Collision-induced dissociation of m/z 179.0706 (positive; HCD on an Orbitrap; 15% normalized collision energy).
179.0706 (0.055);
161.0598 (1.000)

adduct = [M+H]+
formula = C10H10O3
precursor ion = C10H11O3+
fragments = 161.0598 C10H9O2+
neutral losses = H2O (water) to 161.0598
smiles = CC1COc2c(C(=O)O)cccc21
